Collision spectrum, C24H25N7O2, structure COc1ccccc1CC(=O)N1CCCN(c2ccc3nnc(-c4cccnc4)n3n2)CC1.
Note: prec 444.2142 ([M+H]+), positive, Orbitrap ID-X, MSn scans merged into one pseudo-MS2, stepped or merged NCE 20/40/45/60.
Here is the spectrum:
# high (>30%)
296.1619 [C15H18N7+], 444.2139 [C24H26N7O2+], 121.0647 [C8H9O+], 91.0541 [C7H7+]
# mid (5-30%)
65.0385 [C5H5+], 239.1039 [C12H11N6+], 225.0883 [C11H9N6+], 93.0697 [C7H9+], 253.1195 [C13H13N6+], 198.0773 [C10H8N5+]
# low (<5%)
58.0650 [C3H8N+], 109.0646 [C7H9O+], 268.1306 [C13H14N7+], 56.0494 [C3H6N+], 119.0603 [C7H7N2+], 70.0650 [C4H8N+], 107.0602 [C6H7N2+], 54.0337 [C3H4N+], 44.0495 [C2H6N+]
